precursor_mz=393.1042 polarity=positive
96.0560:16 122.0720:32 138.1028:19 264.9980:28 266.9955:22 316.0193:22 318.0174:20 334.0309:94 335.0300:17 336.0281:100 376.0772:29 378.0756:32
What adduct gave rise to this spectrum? [M+H]+. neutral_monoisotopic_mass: 392.0960. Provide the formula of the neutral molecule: C16H21BrN6O. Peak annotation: 376.0772 C16H19BrN5O+; 335.0300 C12H12BrN6O+; 334.0309 C13H13BrN5O+; 316.0193 C13H11BrN5+; 264.9980 C11H10BrN2O+; 138.1028 C7H12N3+; 122.0720 C6H8N3+; 96.0560 C4H6N3+. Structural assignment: CC(C)n1cnnc1C1CCCN(c2cc(Br)cnc2C(N)=O)C1. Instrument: Bruker timsTOF Pro 2. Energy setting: 40 eV. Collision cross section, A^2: 182.5.
